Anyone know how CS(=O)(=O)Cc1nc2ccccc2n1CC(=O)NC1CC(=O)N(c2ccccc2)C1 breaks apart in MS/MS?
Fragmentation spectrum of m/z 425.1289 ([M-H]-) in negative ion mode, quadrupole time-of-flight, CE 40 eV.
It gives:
  m/z (Th)     height assignment
    78.985       0.14    CH3O2S-
   130.053       0.11
   145.074       0.27
   145.078       0.63    C9H9N2-
   147.055       0.20
   209.040       0.14
   223.054       1.00 C10H11N2O2S-
